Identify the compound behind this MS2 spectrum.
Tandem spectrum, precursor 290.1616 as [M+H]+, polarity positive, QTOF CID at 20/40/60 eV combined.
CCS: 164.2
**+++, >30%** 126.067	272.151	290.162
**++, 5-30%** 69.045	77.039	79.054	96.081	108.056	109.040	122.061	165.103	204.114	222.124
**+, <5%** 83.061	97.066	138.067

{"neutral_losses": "H2O (water) to 272.151", "formula": "C14H19N5O2", "smiles": "Cc1cc(=O)[nH]c(NC2CC(Cn3cccn3)CC2O)n1"}
